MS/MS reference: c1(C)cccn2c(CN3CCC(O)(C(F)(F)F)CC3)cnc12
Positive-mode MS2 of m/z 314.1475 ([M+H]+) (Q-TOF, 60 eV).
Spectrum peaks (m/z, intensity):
- 92.050 : 0.195
- 103.036 : 0.043
- 115.036 : 0.033
- 118.053 : 0.030
- 132.063 : 0.190
- 133.076 : 1.000
- 145.077 : 0.040
- 146.084 : 0.026
- 152.069 : 0.079
- 164.069 : 0.035
- 182.079 : 0.289
CCS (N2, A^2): 169.4
